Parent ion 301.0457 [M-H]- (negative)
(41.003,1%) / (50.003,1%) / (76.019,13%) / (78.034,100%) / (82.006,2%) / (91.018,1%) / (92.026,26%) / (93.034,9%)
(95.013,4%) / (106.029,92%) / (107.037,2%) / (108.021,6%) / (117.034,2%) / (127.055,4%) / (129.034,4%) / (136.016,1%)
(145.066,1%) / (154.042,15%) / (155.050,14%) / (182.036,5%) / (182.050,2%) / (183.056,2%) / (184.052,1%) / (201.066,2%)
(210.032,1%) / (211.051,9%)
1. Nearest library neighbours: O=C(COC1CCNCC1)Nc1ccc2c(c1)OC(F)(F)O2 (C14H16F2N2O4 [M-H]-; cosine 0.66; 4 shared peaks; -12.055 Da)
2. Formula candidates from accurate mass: C9H11ClN6O4 (-0.2 ppm), C17H15ClOS (-0.8 ppm), C14H10N2O6 (-3.0 ppm), C12H15ClF4S (+3.5 ppm), C10H7ClN10 (-4.6 ppm); 29 CHNOPSFCl formulas within 5 ppm
3. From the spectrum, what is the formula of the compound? C14H10N2O6
4. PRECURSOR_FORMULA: C14H9N2O6-
5. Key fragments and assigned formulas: 211.051 C12H7N2O2-; 108.021 C6H4O2-; 106.029 C6H4NO-; 93.034 C6H5O-; 92.026 C6H4O-
6. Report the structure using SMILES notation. O=C(O)c1cc(N=Nc2ccc(O)c(C(=O)O)c2)ccc1O
7. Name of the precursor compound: Olsalazine
8. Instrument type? Orbitrap ID-X
9. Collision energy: NCE 60%
